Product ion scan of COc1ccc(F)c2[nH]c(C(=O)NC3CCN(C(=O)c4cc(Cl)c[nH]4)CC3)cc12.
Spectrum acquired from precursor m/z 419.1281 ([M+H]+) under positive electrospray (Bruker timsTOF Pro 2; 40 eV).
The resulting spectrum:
large (30-100%)	192.0462 [C10H7FNO2+]
medium (5-30%)	84.0812 [C5H10N+] 101.1081 [C5H13N2+] 127.0875 [C6H11N2O+] 127.9905 164.0515 [C9H7FNO+] 292.1461 [C15H19FN3O2+]
small (0-5%)	137.0406 166.0675 [C9H9FNO+] 178.0669 275.1191 [C15H16FN2O2+]
CCS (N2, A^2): 201.7
